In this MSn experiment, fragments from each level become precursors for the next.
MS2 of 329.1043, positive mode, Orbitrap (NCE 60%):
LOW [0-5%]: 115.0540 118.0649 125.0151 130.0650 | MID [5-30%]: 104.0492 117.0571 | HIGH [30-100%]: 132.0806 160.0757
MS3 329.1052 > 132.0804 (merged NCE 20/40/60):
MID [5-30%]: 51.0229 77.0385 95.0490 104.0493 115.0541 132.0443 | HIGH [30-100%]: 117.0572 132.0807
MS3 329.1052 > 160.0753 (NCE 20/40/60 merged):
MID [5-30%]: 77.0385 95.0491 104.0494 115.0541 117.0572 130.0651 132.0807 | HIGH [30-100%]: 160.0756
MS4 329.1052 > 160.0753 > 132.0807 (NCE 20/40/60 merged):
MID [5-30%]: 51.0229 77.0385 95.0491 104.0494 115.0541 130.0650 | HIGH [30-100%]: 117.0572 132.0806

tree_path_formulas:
C18H18ClN2O2+ -(C9H8ClNO2)-> C9H10N+
C18H18ClN2O2+ -(C8H8ClNO)-> C10H10NO+ -(CO)-> C9H10N+
Adduct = [M+H]+
Formula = C18H17ClN2O2
Smiles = O=C(Cc1ccc(Cl)cc1)NC1CC(=O)N(c2ccccc2)C1
